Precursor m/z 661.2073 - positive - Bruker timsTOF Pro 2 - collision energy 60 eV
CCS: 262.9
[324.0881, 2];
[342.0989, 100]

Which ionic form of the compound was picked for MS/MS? [2M+Na]+. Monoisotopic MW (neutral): 319.1088. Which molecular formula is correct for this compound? C16H18ClN3O2.
